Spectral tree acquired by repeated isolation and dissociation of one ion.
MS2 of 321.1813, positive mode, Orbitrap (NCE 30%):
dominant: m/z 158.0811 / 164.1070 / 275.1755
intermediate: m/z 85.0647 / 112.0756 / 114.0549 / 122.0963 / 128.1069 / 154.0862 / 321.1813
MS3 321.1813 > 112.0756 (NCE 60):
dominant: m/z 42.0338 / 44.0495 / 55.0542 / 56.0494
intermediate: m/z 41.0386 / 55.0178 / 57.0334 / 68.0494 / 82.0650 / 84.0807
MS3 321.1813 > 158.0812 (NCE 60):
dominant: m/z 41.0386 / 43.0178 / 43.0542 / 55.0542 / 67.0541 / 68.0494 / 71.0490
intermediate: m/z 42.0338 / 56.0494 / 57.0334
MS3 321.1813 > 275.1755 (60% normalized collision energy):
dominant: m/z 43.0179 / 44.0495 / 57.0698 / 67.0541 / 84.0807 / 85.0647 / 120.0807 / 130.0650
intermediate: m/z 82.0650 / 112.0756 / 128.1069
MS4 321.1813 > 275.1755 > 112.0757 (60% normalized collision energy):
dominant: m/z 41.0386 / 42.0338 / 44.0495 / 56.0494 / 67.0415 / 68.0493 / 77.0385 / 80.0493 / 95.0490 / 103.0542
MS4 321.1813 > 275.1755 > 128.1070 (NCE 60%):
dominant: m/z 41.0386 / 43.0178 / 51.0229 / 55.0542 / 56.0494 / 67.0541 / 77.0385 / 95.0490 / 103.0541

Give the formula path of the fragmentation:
C17H25N2O4+ -(C11H15NO3)-> C6H10NO+
C17H25N2O4+ -(C10H13NO)-> C7H12NO3+
C17H25N2O4+ -(CH2O2)-> C16H23N2O2+ -(C10H13NO)-> C6H10NO+
C17H25N2O4+ -(CH2O2)-> C16H23N2O2+ -(C9H9NO)-> C7H14NO+
Precursor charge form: [M+H]+. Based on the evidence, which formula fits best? C17H24N2O4. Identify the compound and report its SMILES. C1(CNC(CC(=O)Nc2ccccc2CC)C(=O)O)CCCO1. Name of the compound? 4-(2-ethylanilino)-4-oxo-2-(oxolan-2-ylmethylamino)butanoic acid.
